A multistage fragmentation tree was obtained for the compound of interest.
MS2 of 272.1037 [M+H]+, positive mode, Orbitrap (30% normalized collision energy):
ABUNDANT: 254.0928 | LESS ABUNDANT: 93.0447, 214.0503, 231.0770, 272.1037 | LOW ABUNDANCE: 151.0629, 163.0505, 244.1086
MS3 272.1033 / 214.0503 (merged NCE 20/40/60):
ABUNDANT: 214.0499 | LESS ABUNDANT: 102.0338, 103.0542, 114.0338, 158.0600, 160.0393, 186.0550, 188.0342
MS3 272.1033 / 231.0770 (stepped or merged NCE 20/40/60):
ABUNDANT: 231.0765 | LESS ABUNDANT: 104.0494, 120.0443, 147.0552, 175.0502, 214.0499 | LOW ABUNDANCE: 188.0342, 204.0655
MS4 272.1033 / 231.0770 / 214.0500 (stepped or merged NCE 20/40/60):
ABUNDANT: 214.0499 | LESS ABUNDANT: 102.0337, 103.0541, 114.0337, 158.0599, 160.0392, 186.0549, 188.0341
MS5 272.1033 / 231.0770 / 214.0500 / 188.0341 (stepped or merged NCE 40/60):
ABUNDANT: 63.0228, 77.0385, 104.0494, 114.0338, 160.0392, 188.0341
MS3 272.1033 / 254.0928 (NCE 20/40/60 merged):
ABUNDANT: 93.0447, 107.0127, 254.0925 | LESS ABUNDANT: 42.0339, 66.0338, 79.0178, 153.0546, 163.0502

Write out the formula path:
C14H14N3O3+, minus C2H6N2 gives C12H8NO3+
C14H14N3O3+, minus C2H3N gives C12H11N2O3+, minus H3N gives C12H8NO3+, minus C2H2 gives C10H6NO3+
C14H14N3O3+, minus H2O gives C14H12N3O2+
formula: C14H13N3O3
smiles: C(=O)(Nc1ccc2c(c1)OCCO2)c1ccnc(C)n1
